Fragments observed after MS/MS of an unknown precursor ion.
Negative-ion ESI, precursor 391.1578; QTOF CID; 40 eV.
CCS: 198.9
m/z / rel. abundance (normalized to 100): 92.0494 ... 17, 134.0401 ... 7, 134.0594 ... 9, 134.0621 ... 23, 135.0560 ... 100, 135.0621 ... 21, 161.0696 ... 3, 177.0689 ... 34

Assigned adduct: [M-H]-. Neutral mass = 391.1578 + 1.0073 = 392.1651 Da.
117 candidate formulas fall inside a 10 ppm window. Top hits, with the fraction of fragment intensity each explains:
C22H21FN4O2 +0.6 ppm, 98%
C15H21FN10S -1.2 ppm, 100%
C12H19F3N10O2 +1.6 ppm, 100%
No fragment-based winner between C22H21FN4O2 and C15H21FN10S; C22H21FN4O2 is assigned (+0.6 ppm, RDBE 14).
Formulas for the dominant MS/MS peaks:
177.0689 C9H9N2O2-, loss of C13H11FN2
135.0560 C7H7N2O-, loss of C15H13FN2O
134.0594 C8H8NO-, loss of C14H12FN3O
92.0494 C6H6N-, loss of C16H14FN3O2
Q: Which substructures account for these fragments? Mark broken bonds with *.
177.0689 *NC(=O)c1cccc(NC(C)=O)c1
135.0560 *NC(=O)c1cccc(N*)c1
134.0594 *c1cccc(NC(C)=O)c1
92.0494 *Nc1cccc(*)c1
It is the C22H21FN4O2 compound drawn as CC(=O)Nc1cccc(C(=O)NC2CCCc3c2cnn3-c2ccccc2F)c1.
